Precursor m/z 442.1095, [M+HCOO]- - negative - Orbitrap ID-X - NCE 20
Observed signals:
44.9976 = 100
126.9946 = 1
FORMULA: C19H24ClNO4S
SMILES: Cc1cc(C)c(N(CC(O)COc2ccc(Cl)cc2)S(C)(=O)=O)c(C)c1
